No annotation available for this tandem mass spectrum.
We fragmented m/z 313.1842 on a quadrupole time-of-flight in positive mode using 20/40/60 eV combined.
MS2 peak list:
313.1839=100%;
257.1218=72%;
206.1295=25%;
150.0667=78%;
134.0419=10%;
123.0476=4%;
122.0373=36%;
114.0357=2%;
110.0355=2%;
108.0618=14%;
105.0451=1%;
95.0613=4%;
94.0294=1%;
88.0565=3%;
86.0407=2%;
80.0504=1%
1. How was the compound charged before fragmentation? [M+H]+
2. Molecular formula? C15H22F2N4O
3. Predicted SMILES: CCC(C)n1ncc(NC(=O)N2CCC(F)(F)C2)c1C1CC1
